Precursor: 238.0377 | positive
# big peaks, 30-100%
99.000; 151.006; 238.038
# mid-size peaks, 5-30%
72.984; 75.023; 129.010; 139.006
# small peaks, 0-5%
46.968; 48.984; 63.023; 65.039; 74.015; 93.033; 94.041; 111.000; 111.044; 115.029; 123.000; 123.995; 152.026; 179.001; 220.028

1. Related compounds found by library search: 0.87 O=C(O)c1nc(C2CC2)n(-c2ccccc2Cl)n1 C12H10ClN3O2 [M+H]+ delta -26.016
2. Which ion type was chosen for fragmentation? [M+H]+
3. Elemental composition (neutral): C10H8ClN3O2
4. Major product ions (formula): 75.023 C6H3+
5. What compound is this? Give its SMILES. Cc1nc(C(=O)O)nn1-c1ccccc1Cl
6. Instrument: Orbitrap ID-X, MSn scans merged into one pseudo-MS2
7. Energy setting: NCE 20/40/45/60 merged
